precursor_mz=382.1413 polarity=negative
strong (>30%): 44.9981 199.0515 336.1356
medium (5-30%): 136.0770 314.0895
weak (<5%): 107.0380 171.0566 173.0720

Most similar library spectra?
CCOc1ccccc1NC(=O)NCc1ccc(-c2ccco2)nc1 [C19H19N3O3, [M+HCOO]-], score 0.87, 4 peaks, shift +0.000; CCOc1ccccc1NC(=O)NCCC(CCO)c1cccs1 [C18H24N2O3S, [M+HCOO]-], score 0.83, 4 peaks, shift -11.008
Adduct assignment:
[M+HCOO]-
Which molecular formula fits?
C19H19N3O3
What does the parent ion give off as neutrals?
CH2O2 (formic acid from the adduct) to 336.1356
Structure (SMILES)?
CCOc1ccc(NC(=O)NCc2ccnc(-c3ccco3)c2)cc1
Which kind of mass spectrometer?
Orbitrap ID-X
CE:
NCE 20
